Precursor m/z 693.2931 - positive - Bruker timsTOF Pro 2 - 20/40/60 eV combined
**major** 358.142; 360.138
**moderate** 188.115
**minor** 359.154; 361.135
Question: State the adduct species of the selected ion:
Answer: [2M+Na]+
Question: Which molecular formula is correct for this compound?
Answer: C16H22ClN5O
Question: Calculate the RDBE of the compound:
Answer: 8
